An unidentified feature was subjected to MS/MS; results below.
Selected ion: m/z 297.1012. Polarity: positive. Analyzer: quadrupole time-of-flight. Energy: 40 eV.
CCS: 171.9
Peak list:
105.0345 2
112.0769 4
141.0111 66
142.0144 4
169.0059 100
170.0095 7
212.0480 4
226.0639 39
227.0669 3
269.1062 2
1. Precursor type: [M+H]+
2. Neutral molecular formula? C14H17ClN2O3
3. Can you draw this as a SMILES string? CC1(C)C(=O)NCCN1Cc1ccc(C(=O)O)c(Cl)c1
